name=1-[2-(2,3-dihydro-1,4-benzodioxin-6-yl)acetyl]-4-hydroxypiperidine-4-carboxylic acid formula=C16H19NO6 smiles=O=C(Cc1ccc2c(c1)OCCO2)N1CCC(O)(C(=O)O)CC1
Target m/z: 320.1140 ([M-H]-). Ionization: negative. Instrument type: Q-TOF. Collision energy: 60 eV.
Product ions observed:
abundant (over 30%): 144.0664 [C6H10NO3-],121.0290 [C7H5O2-],98.0603 [C5H8NO-],69.0335 [C4H5O-] | less abundant (5 to 30%): 93.0342 [C6H5O-],147.0087 [C8H3O3-],119.0141 [C7H3O2-],96.0448 [C5H6NO-] | low abundance (up to 5%): 164.0354 [C8H6NO3-],126.0548 [C6H8NO2-],123.0439 [C7H7O2-],107.0497 [C7H7O-],145.0280 [C9H5O2-],224.0515
Collision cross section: 172.8
